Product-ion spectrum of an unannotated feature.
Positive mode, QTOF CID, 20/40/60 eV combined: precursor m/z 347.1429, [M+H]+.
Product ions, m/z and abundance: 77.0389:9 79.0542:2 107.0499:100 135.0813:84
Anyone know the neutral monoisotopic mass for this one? 346.1351
Which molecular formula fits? C18H22N2O3S
What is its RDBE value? 9
Anyone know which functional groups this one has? amide, benzene ring, thiophene
Putative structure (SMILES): CCOc1ccc(CN(C)C(=O)CCNC(=O)c2ccsc2)cc1
